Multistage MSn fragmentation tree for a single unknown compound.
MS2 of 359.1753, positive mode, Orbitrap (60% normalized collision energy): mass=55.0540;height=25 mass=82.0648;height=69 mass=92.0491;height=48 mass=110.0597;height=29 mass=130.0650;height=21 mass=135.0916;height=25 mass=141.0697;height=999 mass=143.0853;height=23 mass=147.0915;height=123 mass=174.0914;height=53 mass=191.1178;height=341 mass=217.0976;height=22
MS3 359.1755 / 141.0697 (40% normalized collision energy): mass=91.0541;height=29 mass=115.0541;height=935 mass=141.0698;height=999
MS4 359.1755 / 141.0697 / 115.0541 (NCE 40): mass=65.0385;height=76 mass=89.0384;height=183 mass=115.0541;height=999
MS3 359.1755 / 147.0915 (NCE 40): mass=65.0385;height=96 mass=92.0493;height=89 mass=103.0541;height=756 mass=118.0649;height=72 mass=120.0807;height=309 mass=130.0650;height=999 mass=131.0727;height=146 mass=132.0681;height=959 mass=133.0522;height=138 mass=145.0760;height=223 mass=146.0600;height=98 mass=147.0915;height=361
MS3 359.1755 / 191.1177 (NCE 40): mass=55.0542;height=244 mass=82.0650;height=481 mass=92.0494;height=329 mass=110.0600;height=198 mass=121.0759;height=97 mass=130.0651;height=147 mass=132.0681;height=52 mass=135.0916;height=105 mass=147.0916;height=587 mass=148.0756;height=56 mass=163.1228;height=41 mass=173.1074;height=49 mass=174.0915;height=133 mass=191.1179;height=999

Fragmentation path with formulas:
C23H23N2O2+, minus C12H14N2O2 gives C11H9+, minus C2H2 gives C9H7+
C23H23N2O2+, minus C14H12O2 gives C9H11N2+
C23H23N2O2+, minus C12H8O gives C11H15N2O+
Which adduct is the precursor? [M+H]+
Give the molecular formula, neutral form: C23H22N2O2
SMILES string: O=C(Cc1cccc2ccccc12)Nc1cccc(N2CCCCC2=O)c1
